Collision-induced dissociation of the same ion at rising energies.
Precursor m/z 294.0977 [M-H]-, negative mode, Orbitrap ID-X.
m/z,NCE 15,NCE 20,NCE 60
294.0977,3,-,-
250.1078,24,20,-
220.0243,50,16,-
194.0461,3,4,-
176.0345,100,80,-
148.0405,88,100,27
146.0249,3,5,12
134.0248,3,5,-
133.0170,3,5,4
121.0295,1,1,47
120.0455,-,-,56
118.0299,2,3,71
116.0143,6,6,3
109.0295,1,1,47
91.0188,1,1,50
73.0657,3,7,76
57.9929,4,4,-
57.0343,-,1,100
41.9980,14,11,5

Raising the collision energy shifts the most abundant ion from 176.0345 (C9H6NO3-) to 57.0343 (C3H5O-).
1. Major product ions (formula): 250.1078 C13H16NO4-; 220.0243 C10H6NO5-; 176.0345 C9H6NO3-; 148.0405 C8H6NO2-; 146.0249 C8H4NO2-; 121.0295 C7H5O2-; 120.0455 C7H6NO-; 118.0299 C7H4NO-
2. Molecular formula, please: C14H17NO6
3. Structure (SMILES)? CC(C)(C)OC(=O)NC(C(=O)O)c1ccc2c(c1)OCO2
